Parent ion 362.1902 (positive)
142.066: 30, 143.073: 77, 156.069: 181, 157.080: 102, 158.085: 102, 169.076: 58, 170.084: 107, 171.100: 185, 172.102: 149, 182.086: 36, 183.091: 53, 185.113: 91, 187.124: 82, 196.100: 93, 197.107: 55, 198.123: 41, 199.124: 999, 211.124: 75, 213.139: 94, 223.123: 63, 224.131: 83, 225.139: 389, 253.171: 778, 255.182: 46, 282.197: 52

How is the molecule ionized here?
[M+H]+
Neutral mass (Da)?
361.1824
Which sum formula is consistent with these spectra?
C19H27N3O2S
Deduce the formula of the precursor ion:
C19H28N3O2S+
Please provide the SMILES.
CCCc1ccc2nccc(N3CCCC(CNS(C)(=O)=O)C3)c2c1
Instrument:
Bruker timsTOF Pro 2
Collision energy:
60 eV
CCS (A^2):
183.8
